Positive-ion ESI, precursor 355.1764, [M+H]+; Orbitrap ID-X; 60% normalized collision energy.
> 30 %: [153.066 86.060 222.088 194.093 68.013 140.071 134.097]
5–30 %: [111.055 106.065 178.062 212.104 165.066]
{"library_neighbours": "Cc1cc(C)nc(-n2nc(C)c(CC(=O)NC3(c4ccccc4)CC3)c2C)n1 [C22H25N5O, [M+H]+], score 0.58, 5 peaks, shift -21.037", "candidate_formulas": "C19H22N4O3 (-0.2 ppm), C11H23F5N4O3 (+0.3 ppm), C16H31FO3S2 (-2.1 ppm), C16H23FN4O4 (-3.4 ppm); 27 CHNOPSFCl formulas within 5 ppm", "formula": "C19H22N4O3", "class": "Organoheterocyclic compounds / Indoles and derivatives", "groups": "amide; benzene ring; morpholine; pyrimidine", "smiles": "CC1Cc2ccccc2N1C(=O)Cc1nc(=O)cc(N2CCOCC2)[nH]1"}
